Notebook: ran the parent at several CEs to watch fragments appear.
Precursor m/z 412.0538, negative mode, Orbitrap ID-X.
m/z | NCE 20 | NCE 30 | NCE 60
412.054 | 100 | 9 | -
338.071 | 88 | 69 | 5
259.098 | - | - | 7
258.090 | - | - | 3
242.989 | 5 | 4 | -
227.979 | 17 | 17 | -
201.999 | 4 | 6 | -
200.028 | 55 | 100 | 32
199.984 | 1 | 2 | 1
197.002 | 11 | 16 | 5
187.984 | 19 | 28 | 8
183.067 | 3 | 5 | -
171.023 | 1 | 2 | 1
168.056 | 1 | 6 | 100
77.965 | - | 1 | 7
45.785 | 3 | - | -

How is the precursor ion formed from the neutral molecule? [M-H]-. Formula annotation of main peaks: 227.979 C8H6NO3S2-, 197.002 C7H5N2O3S-. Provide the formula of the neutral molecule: C18H15N5O3S2. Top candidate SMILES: NS(=O)(=O)c1ccc(NC(=O)CSc2nnc3ccc4ccccc4n23)cc1.
